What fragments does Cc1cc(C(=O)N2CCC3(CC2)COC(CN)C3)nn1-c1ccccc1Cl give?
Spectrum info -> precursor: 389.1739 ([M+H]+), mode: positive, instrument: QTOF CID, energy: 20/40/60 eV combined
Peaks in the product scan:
m=219.0329 h=100 <C11H8ClN2O+>
m=389.1745 h=85 <C20H26ClN4O2+>
m=155.0611 h=11 <C10H7N2+>
m=156.0689 h=10 <C10H8N2+>
m=371.1636 h=7 <C20H24ClN4O+>
m=184.0638 h=2
m=237.0432 h=2
m=154.1234 h=2 <C9H16NO+>
m=150.0113 h=2
Ion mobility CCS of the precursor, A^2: 156.8
